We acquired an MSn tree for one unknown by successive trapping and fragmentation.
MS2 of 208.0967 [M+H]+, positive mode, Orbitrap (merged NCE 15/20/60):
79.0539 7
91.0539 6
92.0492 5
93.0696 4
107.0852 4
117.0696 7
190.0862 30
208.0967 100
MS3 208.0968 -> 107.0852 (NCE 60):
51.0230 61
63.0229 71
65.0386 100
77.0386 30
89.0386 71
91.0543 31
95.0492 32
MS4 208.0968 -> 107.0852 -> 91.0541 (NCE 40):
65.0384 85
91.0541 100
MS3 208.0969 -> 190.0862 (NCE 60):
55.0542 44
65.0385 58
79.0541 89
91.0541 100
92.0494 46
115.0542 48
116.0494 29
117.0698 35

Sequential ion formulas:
C11H14NO3+ -(H2O)-> C11H12NO2+
Predicted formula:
C11H13NO3
Suggested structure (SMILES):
O=C(O)c1cc2c([nH]c1=O)CCCCC2
